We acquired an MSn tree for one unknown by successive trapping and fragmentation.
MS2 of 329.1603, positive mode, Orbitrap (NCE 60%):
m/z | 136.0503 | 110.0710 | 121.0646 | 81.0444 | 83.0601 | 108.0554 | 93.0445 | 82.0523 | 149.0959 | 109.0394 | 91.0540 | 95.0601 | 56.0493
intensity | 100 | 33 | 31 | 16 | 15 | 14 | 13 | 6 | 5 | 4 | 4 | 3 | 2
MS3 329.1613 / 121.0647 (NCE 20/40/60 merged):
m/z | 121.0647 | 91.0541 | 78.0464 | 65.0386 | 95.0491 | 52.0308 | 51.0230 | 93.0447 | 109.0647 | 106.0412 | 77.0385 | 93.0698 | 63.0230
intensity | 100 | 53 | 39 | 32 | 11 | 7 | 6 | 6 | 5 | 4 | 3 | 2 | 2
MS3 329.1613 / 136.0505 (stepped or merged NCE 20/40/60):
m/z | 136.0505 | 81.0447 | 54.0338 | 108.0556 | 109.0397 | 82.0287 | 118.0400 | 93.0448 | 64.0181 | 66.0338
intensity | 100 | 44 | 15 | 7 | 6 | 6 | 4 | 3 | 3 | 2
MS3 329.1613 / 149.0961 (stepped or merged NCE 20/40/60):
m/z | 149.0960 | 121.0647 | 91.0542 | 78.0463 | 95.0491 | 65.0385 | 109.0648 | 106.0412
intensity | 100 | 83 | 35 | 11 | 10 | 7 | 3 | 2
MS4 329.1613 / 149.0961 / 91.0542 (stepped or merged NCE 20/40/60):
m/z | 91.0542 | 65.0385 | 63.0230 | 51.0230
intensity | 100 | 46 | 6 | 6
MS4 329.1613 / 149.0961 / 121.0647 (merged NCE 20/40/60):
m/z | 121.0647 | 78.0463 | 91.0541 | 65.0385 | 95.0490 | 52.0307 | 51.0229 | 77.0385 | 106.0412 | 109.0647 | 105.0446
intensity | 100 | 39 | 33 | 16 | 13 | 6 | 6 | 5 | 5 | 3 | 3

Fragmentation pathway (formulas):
C17H21N4O3+, minus C9H12N4O2 gives C8H9O+
C17H21N4O3+, minus C11H15NO2 gives C6H6N3O+
C17H21N4O3+, minus C7H8N4O2 gives C10H13O+, minus C3H6O gives C7H7+
C17H21N4O3+, minus C7H8N4O2 gives C10H13O+, minus C2H4 gives C8H9O+
Q: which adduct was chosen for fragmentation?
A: [M+H]+
Q: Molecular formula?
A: C17H20N4O3
Q: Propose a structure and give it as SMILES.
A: COc1cccc(CCCN2C(=O)NC(Cc3cnc[nH]3)C2=O)c1
